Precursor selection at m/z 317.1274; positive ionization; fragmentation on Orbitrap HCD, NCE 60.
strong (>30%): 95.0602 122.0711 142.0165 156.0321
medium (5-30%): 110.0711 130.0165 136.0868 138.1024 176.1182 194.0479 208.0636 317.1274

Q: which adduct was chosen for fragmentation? [M+H]+
Assigned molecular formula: C15H17ClN6
Structure, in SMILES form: Cc1ccc(N2CC3CN(c4ncc(Cl)cn4)CC3C2)nn1
